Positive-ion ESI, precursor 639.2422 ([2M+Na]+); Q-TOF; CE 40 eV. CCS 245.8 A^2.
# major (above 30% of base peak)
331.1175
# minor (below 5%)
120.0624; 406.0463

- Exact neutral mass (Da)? 308.1273
- Formula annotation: C17H16N4O2
- Fragmentation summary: 331.1175 C17H16N4NaO2+
